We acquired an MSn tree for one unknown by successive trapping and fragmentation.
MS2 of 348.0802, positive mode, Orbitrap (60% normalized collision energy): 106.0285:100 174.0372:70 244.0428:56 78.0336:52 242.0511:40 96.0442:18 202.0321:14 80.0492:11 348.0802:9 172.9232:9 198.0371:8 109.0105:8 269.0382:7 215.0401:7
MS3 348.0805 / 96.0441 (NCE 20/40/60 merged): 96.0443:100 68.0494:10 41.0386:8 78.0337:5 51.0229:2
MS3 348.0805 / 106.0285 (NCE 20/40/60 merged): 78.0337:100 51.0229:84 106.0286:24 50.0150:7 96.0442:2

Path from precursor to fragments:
C19H14N3O2S+, minus C13H10N2OS gives C6H4NO+
adduct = [M+H]+
formula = C19H13N3O2S
smiles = O=C(Nc1ccc(-c2nc3ccccc3s2)c(O)c1)c1cccnc1
